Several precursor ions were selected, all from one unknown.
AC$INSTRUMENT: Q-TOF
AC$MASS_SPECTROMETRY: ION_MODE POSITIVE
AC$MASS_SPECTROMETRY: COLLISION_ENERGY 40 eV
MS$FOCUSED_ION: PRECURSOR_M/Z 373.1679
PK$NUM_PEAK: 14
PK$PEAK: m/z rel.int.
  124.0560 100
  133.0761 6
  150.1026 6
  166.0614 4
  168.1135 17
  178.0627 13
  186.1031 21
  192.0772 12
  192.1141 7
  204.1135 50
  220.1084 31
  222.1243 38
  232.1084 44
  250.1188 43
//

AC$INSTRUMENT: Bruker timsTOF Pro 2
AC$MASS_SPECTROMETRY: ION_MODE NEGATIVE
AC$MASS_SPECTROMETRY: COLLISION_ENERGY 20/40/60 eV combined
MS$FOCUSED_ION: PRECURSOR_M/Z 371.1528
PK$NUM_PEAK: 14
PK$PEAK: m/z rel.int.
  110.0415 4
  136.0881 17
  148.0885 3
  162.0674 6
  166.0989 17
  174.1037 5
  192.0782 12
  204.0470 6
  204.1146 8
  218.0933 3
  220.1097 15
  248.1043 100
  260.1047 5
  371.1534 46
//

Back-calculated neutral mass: 372.1606 from 373.1679 as [M+H]+; 372.1601 from 371.1528 as [M-H]-.
1. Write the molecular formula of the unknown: C19H21FN4O3
2. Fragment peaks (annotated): from the [M-H]- precursor, 248.1043 C12H14N3O3-, 220.1097 C11H14N3O2-, 192.0782 C9H10N3O2-, 166.0989 C8H12N3O-, 136.0881 C7H10N3-
3. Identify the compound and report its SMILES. O=C(Nc1cc(C2CCOCC2)[nH]n1)C1CC(=O)N(c2ccc(F)cc2)C1
